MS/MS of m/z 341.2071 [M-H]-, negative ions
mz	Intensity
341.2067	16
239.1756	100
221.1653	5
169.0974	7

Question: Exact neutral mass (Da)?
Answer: 342.2155
Question: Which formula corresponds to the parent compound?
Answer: C17H30N2O5
Question: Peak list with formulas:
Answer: 239.1756 C13H23N2O2-, 221.1653 C13H21N2O-, 169.0974 C8H13N2O2-
Question: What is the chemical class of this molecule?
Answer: Organoheterocyclic compounds > Epoxides > Oxirane carboxylic acids and derivatives
Question: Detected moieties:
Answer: ester, amide, epoxide
Question: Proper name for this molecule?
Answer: Aloxistatin
Question: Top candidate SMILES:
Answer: CCOC(=O)C1OC1C(=O)NC(CC(C)C)C(=O)NCCC(C)C
Question: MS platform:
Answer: Orbitrap ID-X
Question: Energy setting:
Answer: NCE 20%
